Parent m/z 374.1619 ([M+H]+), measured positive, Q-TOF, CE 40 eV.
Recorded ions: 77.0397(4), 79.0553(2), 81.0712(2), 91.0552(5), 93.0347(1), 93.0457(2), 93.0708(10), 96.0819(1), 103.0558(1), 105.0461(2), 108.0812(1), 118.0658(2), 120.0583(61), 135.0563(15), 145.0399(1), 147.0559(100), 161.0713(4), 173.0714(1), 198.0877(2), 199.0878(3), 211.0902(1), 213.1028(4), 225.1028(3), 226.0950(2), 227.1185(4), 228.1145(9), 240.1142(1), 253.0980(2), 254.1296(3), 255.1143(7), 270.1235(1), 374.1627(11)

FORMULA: C21H19N5O2
SMILES: c1cncc(-c2noc(C3CC34CCN(c3nc5ccccc5o3)CC4)n2)c1
NAME: 2-{1-[3-(pyridin-3-yl)-1,2,4-oxadiazol-5-yl]-6-azaspiro[2.5]octan-6-yl}-1,3-benzoxazole
